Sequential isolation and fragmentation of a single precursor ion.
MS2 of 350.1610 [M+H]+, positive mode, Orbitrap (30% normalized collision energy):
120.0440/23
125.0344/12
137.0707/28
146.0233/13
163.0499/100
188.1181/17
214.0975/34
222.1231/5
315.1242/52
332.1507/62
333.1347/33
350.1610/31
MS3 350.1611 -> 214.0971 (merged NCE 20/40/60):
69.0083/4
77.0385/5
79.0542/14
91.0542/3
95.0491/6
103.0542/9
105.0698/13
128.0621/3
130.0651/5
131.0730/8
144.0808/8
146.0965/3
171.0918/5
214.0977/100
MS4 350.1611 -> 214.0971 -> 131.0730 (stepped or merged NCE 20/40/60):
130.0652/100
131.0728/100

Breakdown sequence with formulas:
C19H20N5O2+ -(C7H8N2O)-> C12H12N3O+
Based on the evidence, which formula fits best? C19H19N5O2
In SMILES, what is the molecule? Cc1cc(C)cc(-c2cc(NC(=O)c3ccc(NC(N)=O)cc3)n[nH]2)c1
